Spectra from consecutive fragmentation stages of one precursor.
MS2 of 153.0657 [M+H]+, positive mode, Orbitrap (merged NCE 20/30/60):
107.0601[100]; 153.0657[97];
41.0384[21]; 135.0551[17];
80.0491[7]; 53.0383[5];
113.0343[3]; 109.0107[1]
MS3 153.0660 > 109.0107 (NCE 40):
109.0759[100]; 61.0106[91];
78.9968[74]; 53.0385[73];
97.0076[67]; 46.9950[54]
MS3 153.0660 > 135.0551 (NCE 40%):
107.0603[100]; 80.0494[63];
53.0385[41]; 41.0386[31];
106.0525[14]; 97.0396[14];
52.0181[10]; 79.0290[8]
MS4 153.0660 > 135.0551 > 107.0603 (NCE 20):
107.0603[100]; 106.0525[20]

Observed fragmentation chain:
C7H9N2O2+ -(H2O)-> C7H7N2O+ -(CO)-> C6H7N2+
formula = C7H8N2O2
smiles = C=CCn1ccnc1C(=O)O
